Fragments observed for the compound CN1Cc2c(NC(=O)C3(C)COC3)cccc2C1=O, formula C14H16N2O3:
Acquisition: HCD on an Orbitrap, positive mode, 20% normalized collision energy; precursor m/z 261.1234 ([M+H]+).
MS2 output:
189.0662 3, 231.1133 18, 261.1238 100
